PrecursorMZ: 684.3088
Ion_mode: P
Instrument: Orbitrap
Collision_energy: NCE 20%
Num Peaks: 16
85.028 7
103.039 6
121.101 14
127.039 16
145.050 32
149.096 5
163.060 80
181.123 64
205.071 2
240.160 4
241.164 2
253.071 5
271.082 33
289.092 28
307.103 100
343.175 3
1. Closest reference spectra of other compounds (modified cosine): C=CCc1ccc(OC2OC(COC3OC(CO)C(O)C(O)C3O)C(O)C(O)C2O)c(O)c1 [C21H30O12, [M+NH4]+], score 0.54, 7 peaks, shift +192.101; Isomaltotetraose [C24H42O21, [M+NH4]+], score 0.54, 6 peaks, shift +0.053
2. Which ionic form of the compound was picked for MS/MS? [M+NH4]+
3. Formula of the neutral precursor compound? C29H46O17
4. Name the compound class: Lipids and lipid-like molecules / Saccharolipids
5. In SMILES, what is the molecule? C=CC(C)(CCC=C(C)C(=O)OC)OC1OC(COC(=O)CC(C)(O)CC(=O)O)C(OC2OC(CO)C(O)C(O)C2O)C(O)C1O
